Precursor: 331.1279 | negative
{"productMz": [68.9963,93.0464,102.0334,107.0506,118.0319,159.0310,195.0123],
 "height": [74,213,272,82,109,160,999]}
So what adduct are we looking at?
[M-H]-
Deduce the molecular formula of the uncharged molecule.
C15H19F3N2O3
Fragment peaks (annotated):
159.0310 C7H4F3N-, 107.0506 C7H7O-, 93.0464 C5H5N2-, 68.9963 CF3-
2D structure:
COc1ccc(C(NC(=O)N2CCCC2CO)C(F)(F)F)cc1
MS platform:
Bruker timsTOF Pro 2
Collision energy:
40 eV
Collision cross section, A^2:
185.3
